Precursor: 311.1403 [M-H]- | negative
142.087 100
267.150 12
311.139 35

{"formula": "C18H20N2O3", "fragments": "267.150 C17H19N2O-; 142.087 C7H12NO2-", "rdbe": "10", "name": "(3S,4S)-3,4-dimethyl-1-(4-phenyl-1H-pyrrole-3-carbonyl)pyrrolidine-3-carboxylic acid", "smiles": "CC1CN(C(=O)c2c[nH]cc2-c2ccccc2)CC1(C)C(=O)O", "instrument": "Bruker timsTOF Pro 2", "collision_energy": "20 eV", "ccs": "197.0"}
